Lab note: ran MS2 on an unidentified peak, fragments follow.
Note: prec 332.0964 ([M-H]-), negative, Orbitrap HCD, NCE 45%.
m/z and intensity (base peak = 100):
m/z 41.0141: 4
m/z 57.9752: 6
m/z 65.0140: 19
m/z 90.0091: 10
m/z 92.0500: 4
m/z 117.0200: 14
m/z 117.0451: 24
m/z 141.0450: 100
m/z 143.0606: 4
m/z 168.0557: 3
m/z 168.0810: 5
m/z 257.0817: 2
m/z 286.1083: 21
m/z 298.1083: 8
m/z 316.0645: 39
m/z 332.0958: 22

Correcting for [M-H]-, the parent compound comes out at 332.0964 + 1.0073 = 333.1037 Da.
Neutral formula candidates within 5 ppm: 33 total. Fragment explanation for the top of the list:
C16H17FN3O2P -1.7 ppm, 81%
C17H17ClFN3O -2.2 ppm, 81%
C18H15N5S -3.4 ppm, 100%
C12H14F3N5O3 -3.6 ppm, 85%
C11H20N5O3PS +3.7 ppm, 80%
Result: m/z 286.1083 explained (C17H12N5-, C18H15N5S); not explained (C12H14F3N5O3).
Taking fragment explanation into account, C18H15N5S ranks highest (-3.4 ppm; RDBE 14).
Fragments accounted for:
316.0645 C17H10N5S-, loss of CH4
286.1083 C17H12N5-, loss of CH2S
92.0500 C6H6N-, loss of C12H8N4S
Substructure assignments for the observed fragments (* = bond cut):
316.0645 *Sc1nc(Nc2ccccc2)c2cnn(-c3ccccc3)c2n1
286.1083 *c1nc(Nc2ccccc2)c2cnn(-c3ccccc3)c2n1
92.0500 *Nc1ccccc1
Taken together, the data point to CSc1nc(Nc2ccccc2)c2cnn(-c3ccccc3)c2n1 (C18H15N5S).
